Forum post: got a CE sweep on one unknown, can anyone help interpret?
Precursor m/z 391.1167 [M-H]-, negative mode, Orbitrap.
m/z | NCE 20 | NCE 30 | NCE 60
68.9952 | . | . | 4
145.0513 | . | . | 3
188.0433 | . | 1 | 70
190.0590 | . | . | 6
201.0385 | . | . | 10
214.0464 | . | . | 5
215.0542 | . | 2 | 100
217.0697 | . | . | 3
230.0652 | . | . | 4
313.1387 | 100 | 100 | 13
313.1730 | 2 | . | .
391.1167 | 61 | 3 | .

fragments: 313.1387 C13H16F3N6-
formula: C14H19F3N6O2S
smiles: Cc1c(NCC2CCCN2S(C)(=O)=O)nn2c(C(F)(F)F)nnc2c1C
